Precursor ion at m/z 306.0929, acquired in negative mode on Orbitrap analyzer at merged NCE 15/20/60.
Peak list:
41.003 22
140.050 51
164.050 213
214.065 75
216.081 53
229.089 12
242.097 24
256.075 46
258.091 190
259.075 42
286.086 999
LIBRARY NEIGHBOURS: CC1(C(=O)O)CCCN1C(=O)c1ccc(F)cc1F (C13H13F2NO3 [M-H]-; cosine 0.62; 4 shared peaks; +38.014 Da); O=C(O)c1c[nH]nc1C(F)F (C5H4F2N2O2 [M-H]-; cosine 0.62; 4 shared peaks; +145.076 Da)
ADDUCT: [M-H]-
NEUTRAL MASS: 307.1009
CANDIDATE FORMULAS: C11H18FN3O4S (-0.1 ppm), C14H15ClFN5 (+0.6 ppm), C19H14FNO2 (-2.2 ppm), C8H16F3N3O6 (+3.4 ppm), C10H17N3O8 (-4.5 ppm); 22 CHNOPSFCl formulas within 5 ppm
FORMULA: C19H14FNO2
NEUTRAL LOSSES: FH (hydrogen fluoride) to 286.086
SMILES: N#CCc1ccccc1C#Cc1ccc(CCC(=O)O)c(F)c1
